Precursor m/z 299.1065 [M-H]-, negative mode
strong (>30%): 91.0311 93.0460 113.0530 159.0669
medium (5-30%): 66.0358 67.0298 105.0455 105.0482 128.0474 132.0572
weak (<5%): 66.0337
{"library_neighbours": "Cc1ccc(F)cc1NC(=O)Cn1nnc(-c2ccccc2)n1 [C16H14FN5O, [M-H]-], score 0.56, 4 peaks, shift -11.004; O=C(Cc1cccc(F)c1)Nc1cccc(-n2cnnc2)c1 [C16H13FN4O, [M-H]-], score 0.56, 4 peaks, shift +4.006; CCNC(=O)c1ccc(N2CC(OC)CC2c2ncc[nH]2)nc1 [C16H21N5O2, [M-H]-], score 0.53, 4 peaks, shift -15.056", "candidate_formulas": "C14H13FN6O (+1.0 ppm), C10H22Cl2N4O2 (+6.0 ppm), C9H16N8O2S (+6.9 ppm), C8H18ClFN6O3 (+8.3 ppm); 42 CHNOPSFCl formulas within 10 ppm", "formula": "C14H13FN6O", "groups": "amide, benzene ring, pyrazole", "smiles": "n1ccnn1-c1ccc(NC(=O)c2cnn(CCF)c2)cc1", "instrument": "Bruker timsTOF Pro 2", "collision_energy": "60 eV", "ccs": "174.7"}
